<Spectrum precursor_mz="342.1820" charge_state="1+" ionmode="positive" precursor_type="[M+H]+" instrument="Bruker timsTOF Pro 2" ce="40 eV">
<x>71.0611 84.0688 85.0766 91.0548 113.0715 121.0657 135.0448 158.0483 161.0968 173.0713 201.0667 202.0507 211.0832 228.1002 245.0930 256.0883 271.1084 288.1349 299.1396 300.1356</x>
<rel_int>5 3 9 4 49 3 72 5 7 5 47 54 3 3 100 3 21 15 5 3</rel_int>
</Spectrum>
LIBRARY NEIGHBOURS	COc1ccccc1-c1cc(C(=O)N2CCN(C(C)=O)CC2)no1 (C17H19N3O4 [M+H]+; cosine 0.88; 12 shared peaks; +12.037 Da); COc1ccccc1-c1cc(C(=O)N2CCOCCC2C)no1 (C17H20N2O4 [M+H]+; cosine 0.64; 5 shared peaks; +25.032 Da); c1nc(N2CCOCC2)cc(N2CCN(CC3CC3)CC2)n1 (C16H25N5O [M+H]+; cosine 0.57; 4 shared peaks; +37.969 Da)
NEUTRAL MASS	341.1739
FORMULA	C19H23N3O3
RDBE	10
NAME	1-(cyclopropylmethyl)-4-[5-(2-methoxyphenyl)-1,2-oxazole-3-carbonyl]piperazine
SMILES	COc1ccccc1-c1cc(C(=O)N2CCN(CC3CC3)CC2)no1
